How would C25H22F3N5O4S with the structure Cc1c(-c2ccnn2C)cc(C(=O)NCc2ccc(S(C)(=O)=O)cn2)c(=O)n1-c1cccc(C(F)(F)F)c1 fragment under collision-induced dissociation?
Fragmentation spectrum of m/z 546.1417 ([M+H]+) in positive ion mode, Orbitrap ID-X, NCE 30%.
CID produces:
Strong [over 30%]	378.1059
Medium [5 to 30%]	360.0955 [C18H13F3N3O2+], 546.1419 [C25H23F3N5O4S+]
